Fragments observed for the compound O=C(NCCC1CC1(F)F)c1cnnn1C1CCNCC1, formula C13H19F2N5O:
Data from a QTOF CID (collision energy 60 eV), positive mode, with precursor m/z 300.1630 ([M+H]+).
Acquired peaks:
84.081 | 1000 "C5H10N+"
96.020 | 310 "C3H2N3O+"
82.065 | 301 "C5H8N+"
77.020 | 166 "C3H3F2+"
80.050 | 108
95.061 | 91
85.045 | 67 "C5H6F+"
94.066 | 65
Ion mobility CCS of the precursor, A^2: 169.4
